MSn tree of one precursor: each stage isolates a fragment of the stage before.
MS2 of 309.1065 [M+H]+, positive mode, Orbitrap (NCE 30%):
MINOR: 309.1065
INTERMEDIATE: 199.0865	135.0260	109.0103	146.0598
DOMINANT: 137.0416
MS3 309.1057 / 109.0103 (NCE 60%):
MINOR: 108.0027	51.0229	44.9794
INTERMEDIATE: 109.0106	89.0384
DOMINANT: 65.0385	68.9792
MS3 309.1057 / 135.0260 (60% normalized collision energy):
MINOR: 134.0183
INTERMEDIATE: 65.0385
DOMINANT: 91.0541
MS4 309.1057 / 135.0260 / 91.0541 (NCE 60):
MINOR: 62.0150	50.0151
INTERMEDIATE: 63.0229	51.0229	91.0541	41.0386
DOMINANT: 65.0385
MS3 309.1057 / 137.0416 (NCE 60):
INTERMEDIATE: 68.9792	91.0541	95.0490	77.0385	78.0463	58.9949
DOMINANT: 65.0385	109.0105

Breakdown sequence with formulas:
C18H17N2OS+, minus C12H12N2O gives C6H5S+
C18H17N2OS+, minus C10H10N2O gives C8H7S+, minus CS gives C7H7+
C18H17N2OS+, minus C10H8N2O gives C8H9S+
{"formula": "C18H16N2OS", "smiles": "O=C(NCCSc1ccccc1)c1ccc2ccccc2n1"}
